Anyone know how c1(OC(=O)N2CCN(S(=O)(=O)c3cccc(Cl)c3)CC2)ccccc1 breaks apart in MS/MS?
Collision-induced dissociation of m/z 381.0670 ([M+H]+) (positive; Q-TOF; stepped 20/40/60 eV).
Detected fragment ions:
{75.0236[3], 111.0001[64], 112.0639[4], 127.0511[4], 139.0060[2], 174.9619[22], 261.0463[3], 287.0254[100]}
